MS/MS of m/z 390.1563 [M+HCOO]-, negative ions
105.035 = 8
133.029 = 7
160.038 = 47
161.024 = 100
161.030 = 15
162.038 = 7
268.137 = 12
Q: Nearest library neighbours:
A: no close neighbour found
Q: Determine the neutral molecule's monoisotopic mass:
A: 345.1576
Q: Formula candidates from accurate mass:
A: C19H23NO5 (+1.4 ppm), C13H29Cl2N3O3 (-1.4 ppm), C9H21F2N7O5 (+2.5 ppm), C23H23NS (+8.6 ppm); 50 CHNOPSFCl formulas within 10 ppm
Q: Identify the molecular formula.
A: C19H23NO5
Q: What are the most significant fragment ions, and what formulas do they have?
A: 161.024 C9H5O3-, 133.029 C8H5O2-
Q: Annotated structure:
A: O=C(COc1ccc2ccc(=O)oc2c1)NCCCC1CCCC1O
Q: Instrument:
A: Bruker timsTOF Pro 2
Q: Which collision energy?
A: 60 eV
Q: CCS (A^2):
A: 192.6
